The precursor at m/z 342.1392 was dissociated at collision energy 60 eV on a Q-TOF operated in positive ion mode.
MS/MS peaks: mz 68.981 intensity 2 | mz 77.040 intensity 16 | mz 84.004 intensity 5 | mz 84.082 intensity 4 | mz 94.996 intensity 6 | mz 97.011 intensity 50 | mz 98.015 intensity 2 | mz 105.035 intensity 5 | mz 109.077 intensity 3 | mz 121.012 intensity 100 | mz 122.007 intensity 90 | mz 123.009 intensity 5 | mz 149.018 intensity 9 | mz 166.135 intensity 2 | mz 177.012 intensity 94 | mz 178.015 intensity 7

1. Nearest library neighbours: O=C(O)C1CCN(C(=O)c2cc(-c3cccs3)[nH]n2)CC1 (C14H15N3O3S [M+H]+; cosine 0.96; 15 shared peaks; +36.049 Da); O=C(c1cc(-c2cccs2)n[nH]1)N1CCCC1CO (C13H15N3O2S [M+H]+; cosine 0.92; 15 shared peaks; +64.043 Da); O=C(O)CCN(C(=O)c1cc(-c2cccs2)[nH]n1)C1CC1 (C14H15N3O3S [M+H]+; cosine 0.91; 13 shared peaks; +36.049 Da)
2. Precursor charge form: [M+H]+
3. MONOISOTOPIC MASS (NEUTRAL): 341.1310
4. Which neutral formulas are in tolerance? C8H19F4N5O5 (-0.9 ppm), C9H21ClFN9S (+1.8 ppm), C11H18F3N5O4 (+2.4 ppm), C17H19N5OS (+2.6 ppm), C14H15N9O2 (-8.6 ppm); 55 CHNOPSFCl formulas within 10 ppm
5. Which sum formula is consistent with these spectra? C17H19N5OS
6. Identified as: 4-(3-methyl-1H-pyrazol-4-yl)-1-[3-(thiophen-2-yl)-1H-pyrazole-5-carbonyl]piperidine
7. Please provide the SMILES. Cc1n[nH]cc1C1CCN(C(=O)c2cc(-c3cccs3)n[nH]2)CC1
